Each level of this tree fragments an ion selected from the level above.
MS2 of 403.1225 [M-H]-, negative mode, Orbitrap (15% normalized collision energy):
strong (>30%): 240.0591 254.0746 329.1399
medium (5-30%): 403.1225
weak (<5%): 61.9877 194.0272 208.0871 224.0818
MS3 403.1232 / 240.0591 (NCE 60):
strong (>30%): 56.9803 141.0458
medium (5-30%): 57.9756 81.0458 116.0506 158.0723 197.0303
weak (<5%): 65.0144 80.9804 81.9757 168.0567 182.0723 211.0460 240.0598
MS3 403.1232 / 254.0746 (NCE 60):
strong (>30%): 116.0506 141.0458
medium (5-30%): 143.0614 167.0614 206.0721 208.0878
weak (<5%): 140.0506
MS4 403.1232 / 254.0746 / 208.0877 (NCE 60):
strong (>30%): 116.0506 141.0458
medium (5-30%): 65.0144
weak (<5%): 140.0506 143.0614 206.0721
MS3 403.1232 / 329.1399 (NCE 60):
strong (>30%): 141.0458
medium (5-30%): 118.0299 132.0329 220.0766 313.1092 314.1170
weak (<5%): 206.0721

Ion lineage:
C22H19N4O2S-, minus C9H9NO2 gives C13H10N3S-
C22H19N4O2S-, minus C8H7NO2 gives C14H12N3S-, minus CH2S gives C13H10N3-
FORMULA: C22H20N4O2S
SMILES: c1(NC(=O)CSc2cc(C)nc3c(-c4ccccc4)cnn23)ccc(OC)cc1
